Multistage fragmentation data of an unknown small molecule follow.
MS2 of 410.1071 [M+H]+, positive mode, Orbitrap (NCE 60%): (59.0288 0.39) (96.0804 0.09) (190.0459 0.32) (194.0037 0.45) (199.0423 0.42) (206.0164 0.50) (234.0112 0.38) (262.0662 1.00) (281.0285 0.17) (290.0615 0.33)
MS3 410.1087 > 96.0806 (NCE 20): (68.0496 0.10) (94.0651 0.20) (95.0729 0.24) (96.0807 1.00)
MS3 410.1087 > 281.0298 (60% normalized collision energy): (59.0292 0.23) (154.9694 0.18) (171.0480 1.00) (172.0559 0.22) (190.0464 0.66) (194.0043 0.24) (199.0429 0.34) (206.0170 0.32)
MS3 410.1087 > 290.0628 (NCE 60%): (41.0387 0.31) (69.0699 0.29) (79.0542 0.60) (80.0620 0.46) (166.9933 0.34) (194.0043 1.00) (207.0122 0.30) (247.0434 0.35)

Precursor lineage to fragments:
C19H19ClF2N3O3+ -(C13H9ClF2N2O3)-> C6H10N+
C19H19ClF2N3O3+ -(C6H11NO2)-> C13H8ClF2N2O+
C19H19ClF2N3O3+ -(C4H9ClN2)-> C15H10F2NO3+
{"formula": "C19H18ClF2N3O3", "class": "Quinoline carboxylic acids", "name": "Sitafloxacin", "smiles": "NC1CN(c2c(F)cc3c(=O)c(C(=O)O)cn(C4CC4F)c3c2Cl)CC12CC2"}
